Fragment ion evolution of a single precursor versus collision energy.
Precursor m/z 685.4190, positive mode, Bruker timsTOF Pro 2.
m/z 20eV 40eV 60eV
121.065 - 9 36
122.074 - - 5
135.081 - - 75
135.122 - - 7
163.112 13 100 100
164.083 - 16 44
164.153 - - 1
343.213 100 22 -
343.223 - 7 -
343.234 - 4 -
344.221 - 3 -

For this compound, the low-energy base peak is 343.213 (C19H27N4O2+) and the high-energy base peak is 163.112 (C11H15O+).
Question: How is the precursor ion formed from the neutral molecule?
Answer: [2M+H]+
Question: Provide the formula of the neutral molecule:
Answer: C19H26N4O2
Question: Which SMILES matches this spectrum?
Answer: CCCOc1cc(C)ccc1CNC(=O)NC1CCc2[nH]ncc2C1
